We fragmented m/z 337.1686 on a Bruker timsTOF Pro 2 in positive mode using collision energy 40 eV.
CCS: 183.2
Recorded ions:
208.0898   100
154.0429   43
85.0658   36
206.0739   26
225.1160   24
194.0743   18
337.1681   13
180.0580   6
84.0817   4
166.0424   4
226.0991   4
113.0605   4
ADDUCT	[M+H]+
NEUTRAL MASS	336.1605
FORMULA	C18H25ClN2O2
SMILES	Cc1ccc(Cl)cc1N1CCC(CNC(=O)C2CCOCC2)C1
